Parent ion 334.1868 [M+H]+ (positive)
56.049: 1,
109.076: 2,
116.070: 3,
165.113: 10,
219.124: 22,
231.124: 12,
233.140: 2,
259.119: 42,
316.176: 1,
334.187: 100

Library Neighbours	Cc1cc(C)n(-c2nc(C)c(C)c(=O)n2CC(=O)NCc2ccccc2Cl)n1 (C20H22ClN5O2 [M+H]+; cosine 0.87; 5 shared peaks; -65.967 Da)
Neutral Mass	333.1801
Formula	C16H23N5O3
Fragments	259.119 C13H15N4O2+, 231.124 C12H15N4O+, 219.124 C11H15N4O+
Smiles	CCc1cc(=O)n(CC(=O)NCCOC)c(-n2nc(C)cc2C)n1
Instrument	Orbitrap ID-X
Collision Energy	NCE 20%
